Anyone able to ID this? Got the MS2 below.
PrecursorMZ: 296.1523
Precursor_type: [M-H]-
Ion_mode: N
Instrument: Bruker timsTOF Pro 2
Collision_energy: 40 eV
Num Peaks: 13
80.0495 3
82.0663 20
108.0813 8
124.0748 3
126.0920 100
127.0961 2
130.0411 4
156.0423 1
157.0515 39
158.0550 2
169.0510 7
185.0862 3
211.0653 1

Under [M-H]-, neutral M equals 296.1523 + 1.0073 = 297.1596 Da.
Accurate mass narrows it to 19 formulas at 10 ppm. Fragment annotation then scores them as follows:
C16H19N5O +2.1 ppm, 98%
C8H23N7O3S +4.3 ppm, 96%
C15H23NO5 +6.6 ppm, 96%
C13H25F2NO2S +7.3 ppm, 97%
Equal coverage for C16H19N5O and C13H25F2NO2S in the MS/MS; the formula we report is C16H19N5O (+2.1 ppm, RDBE 10).
Taking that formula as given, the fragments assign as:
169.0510 C9H5N4-, loss of C7H13NO
157.0515 C8H5N4-, loss of C8H13NO
130.0411 C7H4N3-, loss of C9H14N2O
126.0920 C7H12NO-, loss of C9H6N4
124.0748 C7H10NO-, loss of C9H8N4
108.0813 C7H10N-, loss of C9H8N4O
82.0663 C5H8N-, loss of C11H10N4O
Cleaved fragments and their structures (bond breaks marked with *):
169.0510 *CNc1nc2ccccn2c1C#N
157.0515 *Nc1nc2ccccn2c1C#N
130.0411 *Nc1nc2ccccn2c1*
126.0920 *CC(=O)NC1CCCC1
Identified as 3-({3-cyanoimidazo[1,2-a]pyridin-2-yl}amino)-N-cyclopentylpropanamide (C16H19N5O); SMILES: N#Cc1c(NCCC(=O)NC2CCCC2)nc2ccccn12
